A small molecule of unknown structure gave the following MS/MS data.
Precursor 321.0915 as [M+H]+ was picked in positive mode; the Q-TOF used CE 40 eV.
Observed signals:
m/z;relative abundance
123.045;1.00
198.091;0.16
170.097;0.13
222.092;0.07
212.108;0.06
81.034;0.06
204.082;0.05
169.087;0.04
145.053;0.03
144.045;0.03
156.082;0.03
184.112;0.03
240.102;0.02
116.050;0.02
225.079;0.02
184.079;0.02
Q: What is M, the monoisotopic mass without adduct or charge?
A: 320.0831
Q: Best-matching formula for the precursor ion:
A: C15H17N2O4S+
Q: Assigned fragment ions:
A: 198.091 C13H12NO+; 170.097 C12H12N+; 123.045 C7H7O2+
Q: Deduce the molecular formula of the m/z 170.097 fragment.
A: C12H12N+
Q: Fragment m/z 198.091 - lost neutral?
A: C2H5NO3S
Q: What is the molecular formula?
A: C15H16N2O4S
Q: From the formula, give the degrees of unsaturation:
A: 9
Q: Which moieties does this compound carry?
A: amide, sulfonamide, benzene ring, furan
Q: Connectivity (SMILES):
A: Cc1cc(C(=O)N2CCc3ccc(S(N)(=O)=O)cc32)c(C)o1
Q: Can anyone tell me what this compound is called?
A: 1-(2,5-dimethylfuran-3-carbonyl)-2,3-dihydro-1H-indole-6-sulfonamide
